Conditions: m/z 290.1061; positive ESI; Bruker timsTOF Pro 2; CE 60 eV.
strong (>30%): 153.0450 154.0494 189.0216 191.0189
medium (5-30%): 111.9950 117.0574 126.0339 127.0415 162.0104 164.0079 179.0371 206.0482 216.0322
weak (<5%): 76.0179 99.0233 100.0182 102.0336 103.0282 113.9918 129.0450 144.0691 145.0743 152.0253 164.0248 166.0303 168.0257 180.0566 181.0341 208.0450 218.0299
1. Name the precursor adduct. [M+H]+
2. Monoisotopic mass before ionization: 289.0982
3. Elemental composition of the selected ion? C15H17ClN3O+
4. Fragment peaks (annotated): 216.0322 C11H7ClN3+; 206.0482 C10H9ClN3+; 189.0216 C10H6ClN2+; 153.0450 C10H5N2+; 111.9950 C5H3ClN+; 76.0179 C5H2N+
5. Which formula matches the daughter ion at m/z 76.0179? C5H2N+
6. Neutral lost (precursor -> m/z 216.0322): C4H10O
7. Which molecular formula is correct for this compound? C15H16ClN3O
8. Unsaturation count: 9
9. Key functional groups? amide; pyridine; aryl chloride
10. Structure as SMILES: CC(C)(C)C(=O)Nc1ccc(-c2ccc(Cl)cn2)cn1
11. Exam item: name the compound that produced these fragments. N-{5-chloro-[2,3'-bipyridin]-6'-yl}-2,2-dimethylpropanamide
